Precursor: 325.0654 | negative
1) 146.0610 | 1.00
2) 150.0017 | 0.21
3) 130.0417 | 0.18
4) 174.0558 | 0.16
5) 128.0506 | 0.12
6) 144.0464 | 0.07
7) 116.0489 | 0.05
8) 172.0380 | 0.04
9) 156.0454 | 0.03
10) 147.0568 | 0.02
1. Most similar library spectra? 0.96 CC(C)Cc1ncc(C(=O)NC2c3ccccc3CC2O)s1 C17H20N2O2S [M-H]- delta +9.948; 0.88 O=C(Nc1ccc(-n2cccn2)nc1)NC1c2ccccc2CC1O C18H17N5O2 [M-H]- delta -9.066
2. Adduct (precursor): [M-H]-
3. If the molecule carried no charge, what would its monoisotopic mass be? 326.0725
4. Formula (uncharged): C17H14N2O3S
5. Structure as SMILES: O=C(NC1c2ccccc2CC1O)c1cnc(-c2ccco2)s1
6. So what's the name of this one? 2-(furan-2-yl)-N-[(1S,2R)-2-hydroxy-2,3-dihydro-1H-inden-1-yl]-1,3-thiazole-5-carboxamide
7. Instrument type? Bruker timsTOF Pro 2
8. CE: 40 eV
9. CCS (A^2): 189.5
